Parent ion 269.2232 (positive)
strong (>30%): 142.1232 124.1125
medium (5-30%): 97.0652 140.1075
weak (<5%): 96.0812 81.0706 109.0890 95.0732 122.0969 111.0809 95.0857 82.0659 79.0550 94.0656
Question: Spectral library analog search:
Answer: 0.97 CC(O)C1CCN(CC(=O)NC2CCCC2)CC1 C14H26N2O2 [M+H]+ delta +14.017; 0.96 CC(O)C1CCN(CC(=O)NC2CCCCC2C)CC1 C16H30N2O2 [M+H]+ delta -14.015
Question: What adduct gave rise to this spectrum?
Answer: [M+H]+
Question: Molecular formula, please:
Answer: C15H28N2O2
Question: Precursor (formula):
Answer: C15H29N2O2+
Question: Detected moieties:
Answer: amide, alcohol, tertiary amine, piperidine
Question: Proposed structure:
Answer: C1CN(CC(=O)N2CCCCCC2)CCC1C(C)O
Question: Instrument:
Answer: Bruker timsTOF Pro 2
Question: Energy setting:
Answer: 40 eV
Question: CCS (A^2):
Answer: 168.5
